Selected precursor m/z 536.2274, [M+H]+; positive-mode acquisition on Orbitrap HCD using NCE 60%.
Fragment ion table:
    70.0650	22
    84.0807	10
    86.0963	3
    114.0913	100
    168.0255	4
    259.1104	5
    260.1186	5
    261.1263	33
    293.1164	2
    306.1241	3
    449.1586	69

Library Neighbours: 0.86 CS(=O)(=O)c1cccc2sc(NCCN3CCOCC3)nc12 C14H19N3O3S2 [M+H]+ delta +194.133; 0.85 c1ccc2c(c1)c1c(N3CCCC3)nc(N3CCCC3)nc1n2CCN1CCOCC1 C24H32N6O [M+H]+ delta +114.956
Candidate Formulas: C26H37F4NO2S2 (-0.1 ppm), C29H28F3N5O2 (+1.1 ppm), C24H29ClF3N9 (+2.7 ppm); 166 CHNOPSFCl formulas within 5 ppm
Formula: C29H28F3N5O2
Precursor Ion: C29H29F3N5O2+
Neutral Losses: C4H9NO (morpholine) to 449.1586
Smiles: Cc1ccc(C(=O)Nc2cccc(C(F)(F)F)c2)cc1-c1ccc2nc(NCCN3CCOCC3)ncc2c1
Name: AMG-47a
